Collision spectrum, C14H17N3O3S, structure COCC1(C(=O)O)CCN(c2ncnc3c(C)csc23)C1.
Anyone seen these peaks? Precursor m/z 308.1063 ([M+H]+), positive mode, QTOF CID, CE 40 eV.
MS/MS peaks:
≤ 5 %: 151.033 [C7H7N2S+] 166.043 [C7H8N3S+] 204.060 [C10H10N3S+] 218.076 [C11H12N3S+]
5–30 %: 234.087 262.065 [C12H12N3O2S+] 308.107 [C14H18N3O3S+]
> 30 %: 178.044 [C8H8N3S+] 232.091 [C12H14N3S+]
